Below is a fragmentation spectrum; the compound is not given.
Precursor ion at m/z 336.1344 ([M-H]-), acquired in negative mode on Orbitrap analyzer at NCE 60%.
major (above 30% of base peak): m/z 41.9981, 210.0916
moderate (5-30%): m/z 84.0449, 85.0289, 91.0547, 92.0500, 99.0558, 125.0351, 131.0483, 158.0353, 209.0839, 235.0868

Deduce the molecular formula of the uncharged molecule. C19H19N3O3
Which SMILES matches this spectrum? Cc1ccccc1C(=O)Nc1ccc(C(=O)NNC(=O)C2CC2)cc1
